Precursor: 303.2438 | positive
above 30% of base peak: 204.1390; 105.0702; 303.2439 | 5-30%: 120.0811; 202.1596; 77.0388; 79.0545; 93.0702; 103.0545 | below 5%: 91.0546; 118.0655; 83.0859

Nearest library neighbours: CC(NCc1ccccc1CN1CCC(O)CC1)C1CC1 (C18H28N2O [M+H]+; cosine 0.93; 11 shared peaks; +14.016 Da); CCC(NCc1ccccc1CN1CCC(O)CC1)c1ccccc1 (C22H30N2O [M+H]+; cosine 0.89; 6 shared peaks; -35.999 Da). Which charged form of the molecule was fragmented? [M+H]+. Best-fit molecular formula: C19H30N2O. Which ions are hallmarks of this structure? 91.0546 = benzyl/tropylium; 77.0388 = phenyl. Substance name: 1-[(2-{[(1-cyclobutylethyl)amino]methyl}phenyl)methyl]piperidin-4-ol. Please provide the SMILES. C1CC(C(C)NCc2ccccc2CN2CCC(O)CC2)C1. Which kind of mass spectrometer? Bruker timsTOF Pro 2. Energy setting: stepped 20/40/60 eV. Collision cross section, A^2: 173.3.
